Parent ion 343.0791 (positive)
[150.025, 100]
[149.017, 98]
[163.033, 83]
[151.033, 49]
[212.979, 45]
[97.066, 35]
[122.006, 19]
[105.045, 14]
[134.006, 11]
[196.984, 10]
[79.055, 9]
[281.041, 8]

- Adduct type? [M+H]+
- MolecularFormula: C14H18N2O4S2
- Peak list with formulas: 212.979 C7H5N2O2S2+; 151.033 C7H7N2S+; 150.025 C7H6N2S+; 149.017 C7H5N2S+; 97.066 C6H9O+
- From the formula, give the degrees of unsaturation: 7
- Groups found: methoxy; sulfonamide; benzene ring
- SMILES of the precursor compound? COC(CS(=O)(=O)Nc1nsc2ccccc12)C1CCOC1
- Which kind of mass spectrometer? Bruker timsTOF Pro 2
- Collision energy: 40 eV
- Collision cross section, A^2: 174.1
